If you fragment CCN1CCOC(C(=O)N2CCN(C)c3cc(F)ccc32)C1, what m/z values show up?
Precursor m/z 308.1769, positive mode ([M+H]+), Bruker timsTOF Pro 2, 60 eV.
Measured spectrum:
MID-SIZE PEAKS: 86.097 [C5H12N+], 124.057 [C7H7FN+], 150.059 [C8H7FN2+], 151.067 [C8H8FN2+], 165.083 [C9H10FN2+], 166.091 [C9H11FN2+]. BIG PEAKS: 84.081 [C5H10N+], 114.091 [C6H12NO+].
